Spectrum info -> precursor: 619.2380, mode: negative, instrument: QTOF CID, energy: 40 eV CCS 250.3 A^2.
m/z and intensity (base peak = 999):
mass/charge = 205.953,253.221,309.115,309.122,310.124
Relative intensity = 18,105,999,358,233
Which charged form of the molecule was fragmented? [2M-H]-. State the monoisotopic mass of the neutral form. 310.1230. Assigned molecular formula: C17H15FN4O. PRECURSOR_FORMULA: C34H29F2N8O2-.
